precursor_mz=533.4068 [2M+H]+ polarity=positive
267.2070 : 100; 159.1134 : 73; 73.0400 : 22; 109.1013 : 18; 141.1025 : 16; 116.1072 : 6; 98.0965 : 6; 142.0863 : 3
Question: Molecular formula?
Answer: C15H26N2O2
Question: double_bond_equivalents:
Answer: 4
Question: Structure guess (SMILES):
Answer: CC(C)(O)C1CN(C(=O)NC2CCCC3(CC3)C2)C1
Question: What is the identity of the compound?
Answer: 3-(2-hydroxypropan-2-yl)-N-{spiro[2.5]octan-5-yl}azetidine-1-carboxamide
Question: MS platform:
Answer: Bruker timsTOF Pro 2
Question: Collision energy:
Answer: 40 eV
Question: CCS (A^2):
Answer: 246.4
